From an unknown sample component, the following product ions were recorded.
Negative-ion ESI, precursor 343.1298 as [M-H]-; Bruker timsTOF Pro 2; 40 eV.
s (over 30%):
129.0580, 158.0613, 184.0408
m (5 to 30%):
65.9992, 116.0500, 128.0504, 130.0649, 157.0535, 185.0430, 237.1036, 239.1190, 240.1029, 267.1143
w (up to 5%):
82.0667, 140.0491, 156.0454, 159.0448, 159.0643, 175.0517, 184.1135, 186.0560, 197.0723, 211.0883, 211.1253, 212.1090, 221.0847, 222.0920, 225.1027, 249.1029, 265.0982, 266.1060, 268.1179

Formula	C18H20N2O5
Smiles	COCC1(C(=O)O)CCCN1C(=O)c1ncoc1-c1ccc(C)cc1
